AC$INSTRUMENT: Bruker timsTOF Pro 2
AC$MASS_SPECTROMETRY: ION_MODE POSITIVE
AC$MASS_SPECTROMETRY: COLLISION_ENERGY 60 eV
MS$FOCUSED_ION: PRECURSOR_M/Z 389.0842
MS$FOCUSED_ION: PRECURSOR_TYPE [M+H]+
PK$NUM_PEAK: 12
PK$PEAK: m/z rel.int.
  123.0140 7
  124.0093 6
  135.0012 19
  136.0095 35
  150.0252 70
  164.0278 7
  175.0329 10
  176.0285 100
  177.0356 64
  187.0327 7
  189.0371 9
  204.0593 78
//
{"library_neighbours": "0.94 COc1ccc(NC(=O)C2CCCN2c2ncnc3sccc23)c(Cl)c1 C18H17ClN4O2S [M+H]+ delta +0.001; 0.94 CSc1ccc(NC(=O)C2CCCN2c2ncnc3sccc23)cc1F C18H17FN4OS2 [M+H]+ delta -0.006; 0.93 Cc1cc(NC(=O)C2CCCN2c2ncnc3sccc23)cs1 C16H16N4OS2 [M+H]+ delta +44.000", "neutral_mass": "388.0761", "formula": "C18H17ClN4O2S", "fragments": "204.0593 C10H10N3S+, 187.0327 C10H7N2S+, 176.0285 C8H6N3S+, 175.0329 C9H7N2S+, 164.0278 C7H6N3S+, 136.0095 C6H4N2S+, 135.0012 C6H3N2S+", "smiles": "c1(OC)cc(NC(=O)C2CCCN2c2ncnc3sccc23)ccc1Cl"}
